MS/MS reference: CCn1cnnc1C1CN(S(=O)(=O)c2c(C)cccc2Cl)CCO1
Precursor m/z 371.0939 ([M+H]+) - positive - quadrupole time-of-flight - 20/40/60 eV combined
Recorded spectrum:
[70.041, 4], [89.039, 3], [96.056, 4], [98.036, 12], [98.072, 8], [99.000, 3], [123.067, 5], [124.088, 10], [125.016, 28], [126.067, 24], [127.074, 6], [151.099, 13], [188.978, 6], [245.071, 3], [260.016, 3], [371.095, 100]
CCS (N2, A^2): 175.3
